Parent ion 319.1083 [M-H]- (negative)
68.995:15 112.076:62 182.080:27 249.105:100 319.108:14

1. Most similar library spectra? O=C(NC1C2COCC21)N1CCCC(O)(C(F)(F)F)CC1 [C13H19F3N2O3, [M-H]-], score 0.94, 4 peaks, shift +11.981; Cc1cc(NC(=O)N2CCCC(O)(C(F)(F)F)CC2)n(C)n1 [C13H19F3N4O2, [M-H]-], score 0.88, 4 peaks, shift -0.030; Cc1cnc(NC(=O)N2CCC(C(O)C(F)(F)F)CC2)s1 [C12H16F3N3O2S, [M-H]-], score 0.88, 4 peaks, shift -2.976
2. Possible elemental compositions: C10H22ClFN2O6 (+1.7 ppm), C14H16F4N2O2 (+2.5 ppm), C19H19ClF2 (+3.9 ppm), C12H22ClN4O2P (-4.1 ppm); 28 CHNOPSFCl formulas within 5 ppm
3. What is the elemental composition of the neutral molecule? C14H16F4N2O2
4. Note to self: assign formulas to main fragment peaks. 249.105 C13H14FN2O2-, 182.080 C7H11F3NO-, 112.076 C6H10NO-, 68.995 CF3-
5. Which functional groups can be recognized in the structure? alcohol; urea; benzene ring; piperidine; trifluoromethyl; aryl fluoride
6. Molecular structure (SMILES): O=C(Nc1cccc(F)c1)N1CCC(C(O)C(F)(F)F)CC1
7. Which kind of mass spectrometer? Orbitrap ID-X
8. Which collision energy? 20% (normalized)
